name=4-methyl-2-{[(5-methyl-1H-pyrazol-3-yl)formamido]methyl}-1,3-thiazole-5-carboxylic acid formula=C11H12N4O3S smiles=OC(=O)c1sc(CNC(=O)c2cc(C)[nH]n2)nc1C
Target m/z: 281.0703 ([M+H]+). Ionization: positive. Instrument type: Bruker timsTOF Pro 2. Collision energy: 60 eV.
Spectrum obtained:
[ion at 109.040, 100 / ion at 87.998, 6 / ion at 70.996, 6 / ion at 100.022, 5 / ion at 156.012, 4 / ion at 83.013, 4 / ion at 72.004, 3]
